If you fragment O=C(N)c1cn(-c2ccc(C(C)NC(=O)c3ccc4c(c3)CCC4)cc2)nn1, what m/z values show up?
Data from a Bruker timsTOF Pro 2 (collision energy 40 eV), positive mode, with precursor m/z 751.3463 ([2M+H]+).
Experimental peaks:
{"peak_list": [[120.083, 12], [144.081, 5], [162.092, 21], [170.060, 5], [187.088, 70], [215.092, 47], [376.177, 100]]}
Ion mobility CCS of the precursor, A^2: 277.2
